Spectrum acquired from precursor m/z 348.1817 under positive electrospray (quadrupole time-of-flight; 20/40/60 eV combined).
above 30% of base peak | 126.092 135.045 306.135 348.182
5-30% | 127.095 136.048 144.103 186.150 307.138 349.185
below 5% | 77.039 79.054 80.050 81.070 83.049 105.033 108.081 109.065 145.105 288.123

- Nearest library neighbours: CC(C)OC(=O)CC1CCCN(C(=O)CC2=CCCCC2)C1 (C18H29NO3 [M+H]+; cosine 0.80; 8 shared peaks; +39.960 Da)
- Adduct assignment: [M+H]+
- Based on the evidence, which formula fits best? C19H25NO5
- Indicative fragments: 135.045 = methylenedioxybenzyl or methoxybenzoyl; 77.039 = phenyl
- In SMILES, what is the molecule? C1(CC(=O)OC(C)C)CCCN(C(=O)Cc2ccc3c(c2)OCO3)C1
